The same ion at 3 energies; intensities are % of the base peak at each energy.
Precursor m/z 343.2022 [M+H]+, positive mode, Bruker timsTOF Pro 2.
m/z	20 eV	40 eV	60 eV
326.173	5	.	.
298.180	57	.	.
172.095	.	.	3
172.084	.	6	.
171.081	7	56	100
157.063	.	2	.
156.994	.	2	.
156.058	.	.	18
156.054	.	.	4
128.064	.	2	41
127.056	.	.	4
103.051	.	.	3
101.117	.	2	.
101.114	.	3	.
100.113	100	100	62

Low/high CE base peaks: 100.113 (C6H14N+) / 171.081 (C12H11O+).
FRAGMENTS	298.180 C19H24NO2+; 171.081 C12H11O+; 156.058 C11H8O+; 128.064 C10H8+; 100.113 C6H14N+
FORMULA	C20H26N2O3
SMILES	c1(OC)ccc2cccc(CC(=O)NC(C)(CC(C)C)C(N)=O)c2c1
